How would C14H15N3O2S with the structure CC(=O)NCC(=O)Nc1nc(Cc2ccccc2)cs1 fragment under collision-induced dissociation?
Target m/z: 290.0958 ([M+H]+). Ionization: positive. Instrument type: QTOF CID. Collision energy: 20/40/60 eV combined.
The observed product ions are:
Strong [>30%]	191.0644 [C10H11N2S+], 113.0170 [C4H5N2S+]
Medium [5-30%]	91.0542 [C7H7+], 70.9950, 290.0958 [C14H16N3O2S+], 193.0617
Weak [<5%]	86.0058 [C3H4NS+], 248.0854 [C12H14N3OS+]
Collision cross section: 165.9
